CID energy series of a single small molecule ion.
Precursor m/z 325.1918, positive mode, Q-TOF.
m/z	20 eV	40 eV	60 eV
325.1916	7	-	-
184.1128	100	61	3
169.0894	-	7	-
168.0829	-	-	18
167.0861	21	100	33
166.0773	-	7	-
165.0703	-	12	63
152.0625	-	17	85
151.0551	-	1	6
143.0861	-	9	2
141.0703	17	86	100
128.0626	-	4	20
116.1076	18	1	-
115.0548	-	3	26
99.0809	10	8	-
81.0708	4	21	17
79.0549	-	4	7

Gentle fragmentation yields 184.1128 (C13H14N+) as the main ion, while stronger fragmentation makes 141.0703 (C11H9+) the main ion.
Q: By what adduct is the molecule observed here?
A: [M+H]+
Q: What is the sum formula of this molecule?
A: C20H24N2O2
Q: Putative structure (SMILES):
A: O=C(NC1CCCOCC1)NC1CC1c1ccc2ccccc2c1
